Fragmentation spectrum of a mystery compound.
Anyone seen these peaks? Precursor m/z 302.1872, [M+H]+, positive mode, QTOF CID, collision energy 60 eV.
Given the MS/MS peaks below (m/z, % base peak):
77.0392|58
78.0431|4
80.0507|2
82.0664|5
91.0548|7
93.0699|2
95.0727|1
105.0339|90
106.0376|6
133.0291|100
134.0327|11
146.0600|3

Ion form [M+H]+; neutral M computed as 302.1872 - 1.0073 = 301.1799.
Formula: C17H23N3O2, +3.0 ppm, RDBE 8 (one of 16 candidates at 10 ppm).
Assigned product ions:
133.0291 C8H5O2+, loss of C9H19N3
105.0339 C7H5O+, loss of C10H19N3O; benzoyl
91.0548 C7H7+, loss of C10H17N3O2; benzyl/tropylium
82.0664 C5H8N+, loss of C12H16N2O2
77.0392 C6H5+, loss of C11H19N3O2; phenyl
Substructure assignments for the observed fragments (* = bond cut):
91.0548 *C1CC(*)C12CCC2
82.0664 *C(N)C1(*)CCC1
Assigned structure NC1CC(NC(=O)c2cccc3c2OCCNC3)C12CCC2; molecular formula C17H23N3O2.
